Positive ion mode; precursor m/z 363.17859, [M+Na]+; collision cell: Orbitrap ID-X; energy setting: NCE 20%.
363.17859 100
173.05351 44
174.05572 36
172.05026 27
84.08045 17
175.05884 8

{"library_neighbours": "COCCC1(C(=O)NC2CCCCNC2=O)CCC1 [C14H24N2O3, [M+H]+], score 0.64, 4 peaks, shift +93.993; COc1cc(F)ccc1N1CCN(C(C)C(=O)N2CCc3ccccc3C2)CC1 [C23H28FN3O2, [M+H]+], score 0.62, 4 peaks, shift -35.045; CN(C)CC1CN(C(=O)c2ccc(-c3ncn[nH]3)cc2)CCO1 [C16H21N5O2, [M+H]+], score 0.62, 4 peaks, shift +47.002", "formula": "C19H24N4O2", "fragments": "174.05572 C10H8NO2+, 172.05026 C9H6N3O+, 84.08045 C5H10N+", "rdbe": "10", "smiles": "O=C(NC1CCOC2(CCCCC2)C1)c1cccnc1-n1cccn1"}
